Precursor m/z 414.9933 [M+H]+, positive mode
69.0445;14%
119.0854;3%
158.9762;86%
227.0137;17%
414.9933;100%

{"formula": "C18H14Cl4N2O", "class": "Benzenoids > Benzene and substituted derivatives > Benzylethers", "smiles": "Clc1ccc(COC(Cn2ccnc2)c2ccc(Cl)cc2Cl)c(Cl)c1", "name": "Miconazole", "instrument": "Orbitrap ID-X", "collision_energy": "NCE 20%"}
